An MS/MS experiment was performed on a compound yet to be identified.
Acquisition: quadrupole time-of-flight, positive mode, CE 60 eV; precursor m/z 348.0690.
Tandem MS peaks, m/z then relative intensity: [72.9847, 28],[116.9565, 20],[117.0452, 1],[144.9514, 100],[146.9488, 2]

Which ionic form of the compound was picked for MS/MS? [M+H]+. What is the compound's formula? C15H14ClN5OS. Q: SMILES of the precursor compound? CC(C)n1nnnc1-c1ccccc1NC(=O)c1ccc(Cl)s1.
